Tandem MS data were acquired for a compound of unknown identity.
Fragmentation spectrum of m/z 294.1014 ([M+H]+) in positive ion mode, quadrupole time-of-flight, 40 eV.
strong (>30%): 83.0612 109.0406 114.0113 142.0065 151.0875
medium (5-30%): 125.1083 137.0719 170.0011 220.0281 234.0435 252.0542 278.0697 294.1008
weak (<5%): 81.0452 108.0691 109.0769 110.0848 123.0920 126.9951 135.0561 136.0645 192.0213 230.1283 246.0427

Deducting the [M+H]+ adduct from the precursor gives 294.1014 - 1.0073 = 293.0941 Da.
The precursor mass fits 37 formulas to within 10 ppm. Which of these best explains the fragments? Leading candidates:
C14H16ClN3O2 +3.5 ppm, 100%
C13H16N3O3P +4.1 ppm, 100%
C12H12FN5O3 +5.8 ppm, 99%
C7H13ClFN9O +8.7 ppm, 100%
Fragment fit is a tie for C14H16ClN3O2 and C13H16N3O3P. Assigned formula C14H16ClN3O2 (+3.5 ppm, RDBE 8).
Formulas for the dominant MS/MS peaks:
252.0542 C11H11ClN3O2+, loss of propene (C3H6)
151.0875 C8H11N2O+, loss of C6H6ClNO
142.0065 C6H5ClNO+, loss of C8H12N2O
114.0113 C5H5ClN+, loss of C9H12N2O2
83.0612 C4H7N2+, loss of C10H10ClNO2
Pieces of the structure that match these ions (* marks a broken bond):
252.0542 *c1cc(C(=O)Nc2ccc(Cl)cc2O)n(C)n1
151.0875 *C(=O)c1cc(C(C)C)nn1C
142.0065 *Nc1ccc(Cl)cc1O
83.0612 *c1cc(*)n(C)n1
Conclusion: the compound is CC(C)c1cc(C(=O)Nc2ccc(Cl)cc2O)n(C)n1, formula C14H16ClN3O2.
